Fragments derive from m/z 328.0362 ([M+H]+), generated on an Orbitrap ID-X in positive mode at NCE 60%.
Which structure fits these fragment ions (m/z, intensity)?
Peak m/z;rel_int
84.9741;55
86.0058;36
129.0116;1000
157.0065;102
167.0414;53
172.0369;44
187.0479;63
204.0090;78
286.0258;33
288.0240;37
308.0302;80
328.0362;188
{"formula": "C13H8F3N3O2S", "smiles": "O=c1cc(O)[nH]c2nc(Nc3cccc(C(F)(F)F)c3)sc12"}
